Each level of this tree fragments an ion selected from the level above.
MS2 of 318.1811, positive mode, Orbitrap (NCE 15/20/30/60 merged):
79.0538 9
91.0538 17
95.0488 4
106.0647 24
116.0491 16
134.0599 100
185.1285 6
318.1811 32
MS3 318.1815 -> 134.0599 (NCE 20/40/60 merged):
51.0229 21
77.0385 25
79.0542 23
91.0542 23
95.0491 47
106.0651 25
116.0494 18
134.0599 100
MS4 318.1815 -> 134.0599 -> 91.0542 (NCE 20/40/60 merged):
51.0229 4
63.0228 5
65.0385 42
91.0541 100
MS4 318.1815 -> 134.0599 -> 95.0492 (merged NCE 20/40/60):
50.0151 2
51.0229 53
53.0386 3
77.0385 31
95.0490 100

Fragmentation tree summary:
C17H24N3O3+ -(C9H16N2O2)-> C8H8NO+ -(CHNO)-> C7H7+
C17H24N3O3+ -(C9H16N2O2)-> C8H8NO+ -(C2HN)-> C6H7O+
- Anyone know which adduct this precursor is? [M+H]+
- Provide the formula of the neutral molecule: C17H23N3O3
- Which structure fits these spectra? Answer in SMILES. CNc1ccccc1C(=O)N1CCN(C(=O)C2CCCO2)CC1
